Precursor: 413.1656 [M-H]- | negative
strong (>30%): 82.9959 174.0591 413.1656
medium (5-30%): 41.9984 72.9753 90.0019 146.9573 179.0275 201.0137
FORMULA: C21H26N4O3S
FRAGMENTS: 201.0137 C10H5N2OS-, 174.0591 C7H12NO2S-, 90.0019 C2H4NOS-, 72.9753 C2HOS-, 41.9984 CNO-
SMILES: c1cnccc1Cn1c2c(c(SCC(=O)NCC3CCCO3)nc1=O)CCCC2
INSTRUMENT: Orbitrap ID-X, MSn scans merged into one pseudo-MS2
COLLISION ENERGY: NCE 20/40/45/60 merged
